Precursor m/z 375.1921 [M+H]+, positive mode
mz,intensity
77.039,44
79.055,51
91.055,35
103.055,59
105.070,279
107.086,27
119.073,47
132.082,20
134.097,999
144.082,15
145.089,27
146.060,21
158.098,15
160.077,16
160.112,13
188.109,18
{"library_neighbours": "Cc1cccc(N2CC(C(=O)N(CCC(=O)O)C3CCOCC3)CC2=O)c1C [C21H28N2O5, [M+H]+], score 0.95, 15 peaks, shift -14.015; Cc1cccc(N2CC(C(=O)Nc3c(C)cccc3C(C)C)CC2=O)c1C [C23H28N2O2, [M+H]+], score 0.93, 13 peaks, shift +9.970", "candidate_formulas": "C17H27FN2O6 (-1.3 ppm), C20H26N2O5 (+1.7 ppm), C13H24ClFN10 (-2.6 ppm), C13H26F4N6S (-7.4 ppm), C17H27F5O3 (-8.6 ppm); 75 CHNOPSFCl formulas within 10 ppm", "formula": "C20H26N2O5", "fragments": "134.097 C9H12N+, 119.073 C8H9N+, 105.070 C8H9+, 103.055 C8H7+, 91.055 C7H7+, 77.039 C6H5+", "smiles": "Cc1cccc(N2CC(C(=O)N(CC(=O)O)C3CCOCC3)CC2=O)c1C", "instrument": "Bruker timsTOF Pro 2", "collision_energy": "60 eV", "ccs": "191.2"}
